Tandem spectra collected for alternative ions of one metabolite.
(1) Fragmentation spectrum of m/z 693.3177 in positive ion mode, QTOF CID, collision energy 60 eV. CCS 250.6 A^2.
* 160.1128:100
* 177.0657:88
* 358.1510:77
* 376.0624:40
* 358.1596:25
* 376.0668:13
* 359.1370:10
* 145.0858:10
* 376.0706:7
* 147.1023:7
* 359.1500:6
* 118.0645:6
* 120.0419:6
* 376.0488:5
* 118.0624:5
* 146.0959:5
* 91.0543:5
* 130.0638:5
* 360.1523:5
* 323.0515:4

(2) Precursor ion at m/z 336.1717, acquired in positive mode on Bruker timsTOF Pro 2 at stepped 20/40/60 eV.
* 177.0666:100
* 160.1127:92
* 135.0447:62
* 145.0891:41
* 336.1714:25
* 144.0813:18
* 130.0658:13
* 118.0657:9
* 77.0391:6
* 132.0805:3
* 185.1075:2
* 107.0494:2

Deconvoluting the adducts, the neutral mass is 335.1642 from 693.3177 as [2M+Na]+, 335.1644 from 336.1717 as [M+H]+.
{"formula": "C20H21N3O2", "fragments": "from the [M+H]+ precursor, 177.0666 C9H9N2O2+, 160.1127 C11H14N+, 145.0891 C10H11N+, 144.0813 C10H10N+, 130.0658 C9H8N+", "smiles": "n1nc(CNc2cccc3c2CCCC3)oc1-c1ccccc1OC"}
